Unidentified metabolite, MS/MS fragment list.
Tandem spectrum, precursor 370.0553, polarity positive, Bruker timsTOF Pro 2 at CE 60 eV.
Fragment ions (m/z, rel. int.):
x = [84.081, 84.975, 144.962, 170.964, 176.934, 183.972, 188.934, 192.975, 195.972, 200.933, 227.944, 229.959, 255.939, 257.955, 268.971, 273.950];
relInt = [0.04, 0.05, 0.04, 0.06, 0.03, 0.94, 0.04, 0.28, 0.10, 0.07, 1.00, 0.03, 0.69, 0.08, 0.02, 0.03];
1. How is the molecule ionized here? [M+H]+
2. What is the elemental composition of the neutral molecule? C16H17Cl2N3OS
3. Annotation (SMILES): CNCC1CCN(C(=O)c2csc(-c3ccc(Cl)cc3Cl)n2)C1
